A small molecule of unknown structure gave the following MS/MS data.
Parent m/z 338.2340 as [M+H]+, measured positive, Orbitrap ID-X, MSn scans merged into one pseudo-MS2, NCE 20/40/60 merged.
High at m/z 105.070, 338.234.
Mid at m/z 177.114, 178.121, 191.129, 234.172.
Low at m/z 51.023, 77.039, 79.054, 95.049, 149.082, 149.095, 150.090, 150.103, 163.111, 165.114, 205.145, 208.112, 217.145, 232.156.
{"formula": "C20H27N5", "groups": "tertiary amine, benzene ring, piperazine, pyrrolidine, pyrimidine", "smiles": "n1cnc(N2CCN(C(C)c3ccccc3)CC2)cc1N1CCCC1"}
